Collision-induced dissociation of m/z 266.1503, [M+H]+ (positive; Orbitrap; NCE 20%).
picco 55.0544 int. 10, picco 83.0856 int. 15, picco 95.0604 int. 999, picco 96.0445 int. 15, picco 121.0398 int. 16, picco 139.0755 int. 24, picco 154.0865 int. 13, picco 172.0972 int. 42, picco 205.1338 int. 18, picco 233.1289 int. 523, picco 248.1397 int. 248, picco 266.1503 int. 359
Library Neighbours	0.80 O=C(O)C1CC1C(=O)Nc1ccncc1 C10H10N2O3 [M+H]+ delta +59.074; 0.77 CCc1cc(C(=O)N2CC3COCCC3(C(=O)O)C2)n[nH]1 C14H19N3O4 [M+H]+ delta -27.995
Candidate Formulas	C13H19N3O3 (+1.4 ppm), C10H20FN3O4 (-2.9 ppm), C11H24NO4P (-4.8 ppm); 5 CHNOPSFCl formulas within 5 ppm
Formula	C13H19N3O3
Class	Organoheterocyclic compounds > Pyridines and derivatives
Smiles	O=C(CCCCCCC(=O)Nc1cccnc1)NO
Name	pyroxamide
